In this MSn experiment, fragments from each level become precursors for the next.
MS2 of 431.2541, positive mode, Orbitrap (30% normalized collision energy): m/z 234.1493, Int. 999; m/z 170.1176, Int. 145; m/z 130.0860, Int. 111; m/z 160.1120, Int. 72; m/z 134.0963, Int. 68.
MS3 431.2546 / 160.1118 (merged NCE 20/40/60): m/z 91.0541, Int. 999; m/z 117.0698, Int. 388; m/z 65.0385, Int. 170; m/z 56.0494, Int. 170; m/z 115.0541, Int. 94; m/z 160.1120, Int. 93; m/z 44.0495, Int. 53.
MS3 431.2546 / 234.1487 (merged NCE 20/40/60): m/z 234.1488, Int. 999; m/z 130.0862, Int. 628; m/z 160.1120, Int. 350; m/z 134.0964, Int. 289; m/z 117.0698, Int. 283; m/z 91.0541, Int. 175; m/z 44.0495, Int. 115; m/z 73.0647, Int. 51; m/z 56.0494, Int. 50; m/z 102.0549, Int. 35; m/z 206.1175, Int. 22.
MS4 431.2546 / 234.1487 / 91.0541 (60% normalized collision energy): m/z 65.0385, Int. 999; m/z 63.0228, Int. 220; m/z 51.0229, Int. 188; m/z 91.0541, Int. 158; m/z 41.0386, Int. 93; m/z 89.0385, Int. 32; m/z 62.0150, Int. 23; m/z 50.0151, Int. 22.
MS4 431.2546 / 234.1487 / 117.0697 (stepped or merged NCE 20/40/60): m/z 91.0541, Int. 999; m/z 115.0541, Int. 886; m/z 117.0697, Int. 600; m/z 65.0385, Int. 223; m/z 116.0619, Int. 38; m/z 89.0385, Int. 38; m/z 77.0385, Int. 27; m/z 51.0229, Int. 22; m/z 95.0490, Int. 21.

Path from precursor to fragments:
C24H35N2O5+, minus C13H21NO5 gives C11H14N+
C24H35N2O5+, minus C10H15NO3 gives C14H20NO2+, minus C7H13NO2 gives C7H7+
C24H35N2O5+, minus C10H15NO3 gives C14H20NO2+, minus C5H11NO2 gives C9H9+
Fragmented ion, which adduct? [M+H]+. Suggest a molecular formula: C24H34N2O5. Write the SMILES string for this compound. CCOC(=O)C(CCc1ccccc1)NC(C)C(=O)N1C(C(=O)O)CC2CCCCC21. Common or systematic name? trandolapril.
